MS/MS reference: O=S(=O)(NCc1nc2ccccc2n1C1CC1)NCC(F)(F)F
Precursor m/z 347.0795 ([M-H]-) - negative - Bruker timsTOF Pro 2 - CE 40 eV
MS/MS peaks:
64.9693 : 5 "HO2S-"; 68.9946 : 16 "CF3-"; 98.0208 : 13; 117.0456 : 2 "C7H5N2-"; 143.9733 : 16 "C2HF3NOS-"; 146.0717 : 8 "C8H8N3-"; 161.9839 : 100 "C2H3F3NO2S-"
CCS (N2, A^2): 190.6
